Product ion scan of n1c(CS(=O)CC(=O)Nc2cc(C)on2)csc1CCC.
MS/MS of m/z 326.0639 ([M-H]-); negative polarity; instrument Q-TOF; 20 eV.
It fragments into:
- +++ (over 30%): 97.041 / 139.051 / 186.011
- ++ (5 to 30%): 96.045 / 184.025
- + (up to 5%): 82.029 / 87.962 / 96.035
